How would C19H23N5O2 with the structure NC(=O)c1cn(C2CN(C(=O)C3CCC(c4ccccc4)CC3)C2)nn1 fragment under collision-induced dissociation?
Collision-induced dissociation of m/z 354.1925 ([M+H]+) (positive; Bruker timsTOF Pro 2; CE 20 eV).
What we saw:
81.0710   4, 91.0554   15, 123.0562   4, 140.0826   2, 159.1178   100, 168.0888   18, 187.1125   34, 242.1546   13, 354.1938   18
